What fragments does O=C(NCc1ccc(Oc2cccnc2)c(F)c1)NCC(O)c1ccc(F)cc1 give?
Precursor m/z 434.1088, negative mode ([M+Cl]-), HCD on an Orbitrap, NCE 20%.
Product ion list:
112.9851 (96), 180.0459 (38, C12H6NO-), 320.0939 (30), 388.0760 (55), 398.1324 (47, C21H18F2N3O3-), 434.1084 (100)
